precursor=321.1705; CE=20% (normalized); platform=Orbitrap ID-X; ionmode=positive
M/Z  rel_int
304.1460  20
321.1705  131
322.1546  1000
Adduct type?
[M+H]+
Empirical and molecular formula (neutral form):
C19H20N4O
Likely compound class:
Phenylpiperidines
Enter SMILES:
c1cc(-n2cc3cccc(C(N)=O)c3n2)ccc1C1CCCNC1
What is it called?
Niraparib
